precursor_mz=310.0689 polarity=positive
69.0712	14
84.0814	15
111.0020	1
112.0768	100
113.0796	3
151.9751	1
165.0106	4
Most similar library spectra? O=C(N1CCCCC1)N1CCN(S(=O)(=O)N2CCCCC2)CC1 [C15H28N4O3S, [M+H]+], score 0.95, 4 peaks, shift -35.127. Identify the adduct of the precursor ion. [M+H]+. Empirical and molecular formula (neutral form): C13H15N3O2S2. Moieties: lactam, thioether, thiophene, pyrimidine. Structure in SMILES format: Cn1c(SCCC2CCNC2=O)nc2ccsc2c1=O. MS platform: Bruker timsTOF Pro 2. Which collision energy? 60 eV.
